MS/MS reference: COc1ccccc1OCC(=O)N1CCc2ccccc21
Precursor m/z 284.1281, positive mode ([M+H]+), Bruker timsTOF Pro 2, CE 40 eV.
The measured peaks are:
large (above 30% of base peak): [118.0657, 119.0733, 132.0813]
medium (5-30%): [91.0544, 117.0578, 122.0368, 137.0607, 161.0842]
CCS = 164.1
